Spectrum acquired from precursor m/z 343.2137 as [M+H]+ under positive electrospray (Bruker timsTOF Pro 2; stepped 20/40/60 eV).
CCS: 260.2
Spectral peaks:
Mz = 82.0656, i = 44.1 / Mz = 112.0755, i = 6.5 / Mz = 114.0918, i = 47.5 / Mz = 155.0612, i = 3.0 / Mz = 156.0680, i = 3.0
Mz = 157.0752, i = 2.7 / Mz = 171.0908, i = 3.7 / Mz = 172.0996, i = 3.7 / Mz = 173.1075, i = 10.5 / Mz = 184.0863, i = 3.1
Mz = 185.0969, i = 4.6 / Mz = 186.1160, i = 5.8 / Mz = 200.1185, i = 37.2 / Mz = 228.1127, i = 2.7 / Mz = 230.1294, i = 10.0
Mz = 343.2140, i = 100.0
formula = C19H26N4O2
smiles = COC1CC(C(=O)NCc2cc(N(C)C)nc3ccccc23)N(C)C1
name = (2S,4S)-N-{[2-(dimethylamino)quinolin-4-yl]methyl}-4-methoxy-1-methylpyrrolidine-2-carboxamide
